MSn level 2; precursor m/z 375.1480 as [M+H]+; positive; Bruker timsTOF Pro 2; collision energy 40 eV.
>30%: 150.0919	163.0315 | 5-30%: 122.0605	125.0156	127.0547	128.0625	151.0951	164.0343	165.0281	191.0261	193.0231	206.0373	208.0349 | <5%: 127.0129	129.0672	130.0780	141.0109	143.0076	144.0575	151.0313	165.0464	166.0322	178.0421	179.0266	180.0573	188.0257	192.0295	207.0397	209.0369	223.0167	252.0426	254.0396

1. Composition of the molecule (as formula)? C20H23ClN2O3
2. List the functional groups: carboxylic acid, amide, benzene ring, pyrrolidine, aryl chloride
3. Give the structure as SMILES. c1(C)cc(C(=O)N2CC(C(=O)O)C(c3ccc(Cl)cc3)C2)c(C)n1CC
